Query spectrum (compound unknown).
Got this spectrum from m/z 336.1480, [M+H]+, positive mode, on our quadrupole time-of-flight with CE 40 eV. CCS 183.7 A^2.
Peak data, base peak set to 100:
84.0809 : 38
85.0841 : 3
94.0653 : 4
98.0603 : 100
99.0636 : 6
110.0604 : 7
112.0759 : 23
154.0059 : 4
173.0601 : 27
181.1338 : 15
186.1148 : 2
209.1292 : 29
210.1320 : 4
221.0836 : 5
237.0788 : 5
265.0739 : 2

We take [M+H]+, so the intact neutral weighs 336.1480 - 1.0073 = 335.1407 Da.
Mass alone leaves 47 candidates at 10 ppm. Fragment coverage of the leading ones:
C17H22ClN3O2 +2.0 ppm, 95%
C16H22N3O3P +2.5 ppm, 95%
C15H18FN5O3 +4.0 ppm, 95%
Fragment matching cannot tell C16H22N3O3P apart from C17H22ClN3O2; the correct formula is C17H22ClN3O2 (+2.0 ppm, RDBE 8).
Interpreting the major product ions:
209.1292 C11H17N2O2+, loss of C6H6ClN
181.1338 C10H17N2O+, loss of C7H6ClNO
112.0759 C6H10NO+, loss of C11H13ClN2O
98.0603 C5H8NO+, loss of C12H15ClN2O
84.0809 C5H10N+, loss of C12H13ClN2O2; tetrahydropyridinium (piperidine type)
Assign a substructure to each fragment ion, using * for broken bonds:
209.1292 *C(=O)C1CCCN(C(=O)N2CCCC2)C1
181.1338 *C1CCCN(C(=O)N2CCCC2)C1
98.0603 *C(=O)N1CCCC1
84.0809 *C1CCCN(*)C1
Everything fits O=C(Nc1cccc(Cl)c1)C1CCCN(C(=O)N2CCCC2)C1, a C17H22ClN3O2 molecule.
